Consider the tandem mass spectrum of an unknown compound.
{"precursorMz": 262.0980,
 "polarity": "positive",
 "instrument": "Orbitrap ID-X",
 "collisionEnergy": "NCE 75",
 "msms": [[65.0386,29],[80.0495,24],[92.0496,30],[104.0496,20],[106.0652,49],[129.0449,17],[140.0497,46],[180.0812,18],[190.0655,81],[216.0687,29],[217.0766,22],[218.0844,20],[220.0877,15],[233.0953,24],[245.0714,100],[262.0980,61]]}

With [M+H]+ as the ion type, we get M = 262.0980 - 1.0073 = 261.0907.
Q: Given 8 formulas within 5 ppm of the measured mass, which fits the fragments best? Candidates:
C8H13ClFN7 +0.9 ppm, 60%
C16H11N3O +2.0 ppm, 100%
C8H12F5N3O +2.6 ppm, 56%
C8H15N5O3S +4.5 ppm, 70%
Assigned: C16H11N3O; ppm error +2.0; rings + double bonds 13.
Subformula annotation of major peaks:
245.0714 C16H9N2O+, loss of ammonia (H3N)
233.0953 C15H11N3+, loss of CHO
218.0844 C15H10N2+, loss of CH2NO
217.0766 C15H9N2+, loss of CH3NO
216.0687 C15H8N2+, loss of CH4NO
The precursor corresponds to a C16H11N3O species with structure N=c1cc2oc3cc(N)ccc3nc-2c2ccccc12.
Ontology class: Phenoxazines
